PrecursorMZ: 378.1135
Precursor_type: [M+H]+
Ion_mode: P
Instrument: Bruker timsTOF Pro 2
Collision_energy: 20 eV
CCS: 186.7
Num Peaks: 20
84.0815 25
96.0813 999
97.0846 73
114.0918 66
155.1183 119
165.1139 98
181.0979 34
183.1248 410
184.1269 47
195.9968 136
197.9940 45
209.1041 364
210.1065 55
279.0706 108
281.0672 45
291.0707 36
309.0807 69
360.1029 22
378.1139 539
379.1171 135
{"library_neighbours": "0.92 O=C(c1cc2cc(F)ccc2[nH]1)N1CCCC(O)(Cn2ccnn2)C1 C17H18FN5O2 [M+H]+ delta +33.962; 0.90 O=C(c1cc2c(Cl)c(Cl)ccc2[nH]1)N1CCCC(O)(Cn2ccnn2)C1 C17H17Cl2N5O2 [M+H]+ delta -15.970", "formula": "C17H17ClFN5O2", "smiles": "O=C(c1[nH]c2ccc(F)cc2c1Cl)N1CCCC(O)(Cn2ccnn2)C1", "name": "1-(3-chloro-5-fluoro-1H-indole-2-carbonyl)-3-[(1H-1,2,3-triazol-1-yl)methyl]piperidin-3-ol"}
